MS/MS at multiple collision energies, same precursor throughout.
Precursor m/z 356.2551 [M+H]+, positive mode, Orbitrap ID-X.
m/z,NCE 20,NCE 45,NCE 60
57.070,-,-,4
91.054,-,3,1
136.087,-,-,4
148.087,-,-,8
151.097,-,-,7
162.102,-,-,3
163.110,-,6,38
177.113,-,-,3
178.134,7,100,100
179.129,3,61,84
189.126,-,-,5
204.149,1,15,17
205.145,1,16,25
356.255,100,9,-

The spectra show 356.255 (C19H30N7+) as the strongest signal at low energy, with 178.134 (C10H16N3+) taking its place at high energy.
1. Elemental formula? C19H29N7
2. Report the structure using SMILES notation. CCNc1cc(C)nc(N2CCN(c3ccc(C(C)(C)C)nn3)CC2)n1
